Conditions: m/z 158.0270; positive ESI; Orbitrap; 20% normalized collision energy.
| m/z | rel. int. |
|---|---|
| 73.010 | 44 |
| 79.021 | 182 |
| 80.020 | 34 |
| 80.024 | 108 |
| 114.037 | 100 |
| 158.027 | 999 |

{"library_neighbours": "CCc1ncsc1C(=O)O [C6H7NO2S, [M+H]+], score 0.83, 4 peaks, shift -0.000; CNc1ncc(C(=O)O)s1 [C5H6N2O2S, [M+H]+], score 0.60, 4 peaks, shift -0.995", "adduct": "[M+H]+", "neutral_mass": "157.0197", "formula": "C6H7NO2S", "fragments": "114.037 C5H8NS+", "smiles": "Cc1nc(C)c(C(=O)O)s1"}
